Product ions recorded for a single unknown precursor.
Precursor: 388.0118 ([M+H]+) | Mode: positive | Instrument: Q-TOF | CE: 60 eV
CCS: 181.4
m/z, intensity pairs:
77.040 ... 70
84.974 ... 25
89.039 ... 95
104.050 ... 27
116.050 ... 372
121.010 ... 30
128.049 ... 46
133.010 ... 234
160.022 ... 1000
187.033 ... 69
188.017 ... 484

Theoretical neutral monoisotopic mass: 387.0041
Precursor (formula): C17H15BrN3OS+
Interpreted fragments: 188.017 C10H6NOS+, 187.033 C10H7N2S+, 160.022 C9H6NS+, 77.040 C6H5+
Annotation, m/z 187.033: C10H7N2S+
Which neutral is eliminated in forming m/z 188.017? C7H9BrN2
Which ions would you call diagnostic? 77.040 = phenyl
Which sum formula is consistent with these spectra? C17H14BrN3OS
Index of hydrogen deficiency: 12
Which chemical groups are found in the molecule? amide; benzene ring; pyridine; thiazole; aryl bromide
Elucidated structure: CCN(C(=O)c1csc(-c2ccccc2)n1)c1ccc(Br)cn1
